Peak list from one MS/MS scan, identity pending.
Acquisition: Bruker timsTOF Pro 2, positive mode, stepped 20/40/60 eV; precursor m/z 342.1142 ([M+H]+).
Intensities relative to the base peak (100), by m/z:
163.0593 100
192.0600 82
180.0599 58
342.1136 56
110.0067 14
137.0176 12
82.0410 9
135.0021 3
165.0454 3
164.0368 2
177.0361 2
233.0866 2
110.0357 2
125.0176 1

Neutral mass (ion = [M+H]+): 342.1142 - 1.0073 = 341.1069 Da.
Elemental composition C15H15N7OS (+3.1 ppm, RDBE 12), picked from 72 formulas within 10 ppm.
Sub-formulas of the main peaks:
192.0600 C9H10N3S+, loss of C6H6N4O
180.0599 C8H10N3S+, loss of C7H6N4O
137.0176 C6H5N2S+, loss of C9H11N5O
135.0021 C6H3N2S+, loss of C9H13N5O
Final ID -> CCc1nc(NCCc2nnc3c(=O)[nH]ccn23)c2ccsc2n1 | C15H15N7OS
